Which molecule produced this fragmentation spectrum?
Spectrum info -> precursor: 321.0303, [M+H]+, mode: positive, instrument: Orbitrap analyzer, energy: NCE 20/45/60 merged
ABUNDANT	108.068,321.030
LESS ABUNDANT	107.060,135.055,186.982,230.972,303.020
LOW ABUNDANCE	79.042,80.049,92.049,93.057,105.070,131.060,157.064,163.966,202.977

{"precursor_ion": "C14H11Cl2N4O+", "fragments": "303.020 C14H9Cl2N4+, 186.982 C7H5Cl2N2+, 135.055 C7H7N2O+, 108.068 C6H8N2+, 107.060 C6H7N2+", "formula": "C14H10Cl2N4O", "rdbe": "11", "groups": "amide, pyridine, imidazole, aryl chloride", "smiles": "O=C(NCc1ccncc1)c1cn2cc(Cl)cc(Cl)c2n1"}
